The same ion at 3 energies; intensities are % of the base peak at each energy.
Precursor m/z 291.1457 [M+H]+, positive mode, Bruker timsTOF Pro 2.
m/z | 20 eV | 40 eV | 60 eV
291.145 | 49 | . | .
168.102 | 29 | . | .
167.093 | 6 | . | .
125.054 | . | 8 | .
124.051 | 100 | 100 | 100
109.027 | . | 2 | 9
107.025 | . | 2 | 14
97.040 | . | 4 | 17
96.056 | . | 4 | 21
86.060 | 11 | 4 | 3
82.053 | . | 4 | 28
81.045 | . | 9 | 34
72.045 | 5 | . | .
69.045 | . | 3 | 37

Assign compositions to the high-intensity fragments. 168.102 C9H14NO2+; 124.051 C5H6N3O+; 107.025 C5H3N2O+; 97.040 C4H5N2O+; 96.056 C4H6N3+; 86.060 C4H8NO+; 82.053 C4H6N2+; 81.045 C4H5N2+
Predicted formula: C14H18N4O3
Please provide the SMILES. Cc1ccc(C2COCCN2C(=O)Nc2cnn(C)c2)o1
